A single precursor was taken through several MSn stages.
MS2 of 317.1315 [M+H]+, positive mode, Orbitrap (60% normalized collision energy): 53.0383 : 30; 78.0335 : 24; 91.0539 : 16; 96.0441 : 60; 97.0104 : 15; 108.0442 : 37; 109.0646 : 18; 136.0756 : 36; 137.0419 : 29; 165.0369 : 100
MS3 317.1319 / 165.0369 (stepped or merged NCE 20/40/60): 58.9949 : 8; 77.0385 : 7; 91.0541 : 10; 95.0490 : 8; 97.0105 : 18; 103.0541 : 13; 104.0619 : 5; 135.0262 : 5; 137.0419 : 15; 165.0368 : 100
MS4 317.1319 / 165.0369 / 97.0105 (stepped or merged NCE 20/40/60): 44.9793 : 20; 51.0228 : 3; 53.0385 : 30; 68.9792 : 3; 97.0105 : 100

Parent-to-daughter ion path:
C17H21N2O2S+, minus C8H12N2O gives C9H9OS+, minus C4H4O gives C5H5S+
1. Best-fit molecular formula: C17H20N2O2S
2. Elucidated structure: C(=O)(NN=C(CC)c1ccc(C)o1)c1csc2c1CCCC2
